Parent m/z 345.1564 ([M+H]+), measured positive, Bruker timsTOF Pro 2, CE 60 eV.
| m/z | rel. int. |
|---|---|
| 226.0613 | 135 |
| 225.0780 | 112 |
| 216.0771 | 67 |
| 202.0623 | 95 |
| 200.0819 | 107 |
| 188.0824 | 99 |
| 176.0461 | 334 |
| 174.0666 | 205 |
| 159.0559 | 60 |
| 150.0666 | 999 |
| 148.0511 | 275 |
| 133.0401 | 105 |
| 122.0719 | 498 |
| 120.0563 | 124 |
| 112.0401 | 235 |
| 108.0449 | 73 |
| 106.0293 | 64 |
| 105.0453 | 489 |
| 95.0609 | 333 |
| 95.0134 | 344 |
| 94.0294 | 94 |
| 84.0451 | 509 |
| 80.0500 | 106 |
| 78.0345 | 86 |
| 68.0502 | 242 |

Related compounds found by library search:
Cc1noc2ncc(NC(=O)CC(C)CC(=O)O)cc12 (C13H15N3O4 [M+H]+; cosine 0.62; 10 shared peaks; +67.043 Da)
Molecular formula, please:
C17H20N4O4
Assign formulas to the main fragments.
150.0666 C7H8N3O+; 122.0719 C6H8N3+; 84.0451 C4H6NO+
SMILES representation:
CC(C)n1nc(-c2ccco2)cc1NC(=O)CC1CC(=O)NC(=O)C1
